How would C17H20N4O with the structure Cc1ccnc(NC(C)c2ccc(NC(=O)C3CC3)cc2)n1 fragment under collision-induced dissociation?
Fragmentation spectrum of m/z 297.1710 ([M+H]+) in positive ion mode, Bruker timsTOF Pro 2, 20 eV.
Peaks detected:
[110.0716, 21] C5H8N3+,[120.0813, 40] C8H10N+,[136.0875, 23] C7H10N3+,[188.1075, 100] C12H14NO+,[297.1721, 3] C17H21N4O+
Collision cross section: 174.8
